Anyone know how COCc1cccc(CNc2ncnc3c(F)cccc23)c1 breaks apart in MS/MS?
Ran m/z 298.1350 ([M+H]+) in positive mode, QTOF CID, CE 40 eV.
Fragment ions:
77.0386:8 79.0542:13 103.0544:10 105.0701:100 135.0812:3 266.1084:3
Collision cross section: 172.2
